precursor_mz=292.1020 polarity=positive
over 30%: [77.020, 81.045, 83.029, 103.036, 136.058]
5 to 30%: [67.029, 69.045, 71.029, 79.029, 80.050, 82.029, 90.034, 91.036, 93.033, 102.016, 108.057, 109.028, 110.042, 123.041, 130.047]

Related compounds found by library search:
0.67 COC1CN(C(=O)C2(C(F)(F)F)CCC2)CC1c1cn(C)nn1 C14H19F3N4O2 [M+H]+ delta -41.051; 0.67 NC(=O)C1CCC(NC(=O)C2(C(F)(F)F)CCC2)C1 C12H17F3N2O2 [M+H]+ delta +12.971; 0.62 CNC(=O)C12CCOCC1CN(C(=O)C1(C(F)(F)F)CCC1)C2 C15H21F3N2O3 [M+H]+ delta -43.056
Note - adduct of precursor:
[M+H]+
Assigned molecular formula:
C10H12F3N5O2
Propose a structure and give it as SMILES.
CCC(O)(Cn1cnc2c(nnn2C)c1=O)C(F)(F)F
MS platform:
Bruker timsTOF Pro 2
Which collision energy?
60 eV
CCS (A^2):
155.8
